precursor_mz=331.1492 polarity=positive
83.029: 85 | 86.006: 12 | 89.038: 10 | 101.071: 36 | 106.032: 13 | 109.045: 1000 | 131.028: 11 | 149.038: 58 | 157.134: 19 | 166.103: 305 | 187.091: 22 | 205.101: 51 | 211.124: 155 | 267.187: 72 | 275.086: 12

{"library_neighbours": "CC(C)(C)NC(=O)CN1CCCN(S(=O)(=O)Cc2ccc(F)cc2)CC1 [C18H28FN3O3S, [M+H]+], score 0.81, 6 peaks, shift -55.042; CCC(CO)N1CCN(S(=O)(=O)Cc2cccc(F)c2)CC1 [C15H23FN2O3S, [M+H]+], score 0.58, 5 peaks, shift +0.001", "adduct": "[M+H]+", "candidate_formulas": "C15H23FN2O3S (+1.8 ppm), C12H27FN2O3S2 (-8.4 ppm), C15H20F2N2O4 (+8.5 ppm); 59 CHNOPSFCl formulas within 10 ppm", "formula": "C15H23FN2O3S", "fragments": "205.101 C8H17N2O2S+; 109.045 C7H6F+; 101.071 C4H9N2O+", "smiles": "CCN(CC(=O)NC(C)(C)C)S(=O)(=O)Cc1cccc(F)c1", "instrument": "Bruker timsTOF Pro 2", "collision_energy": "20/40/60 eV combined", "ccs": "174.0"}
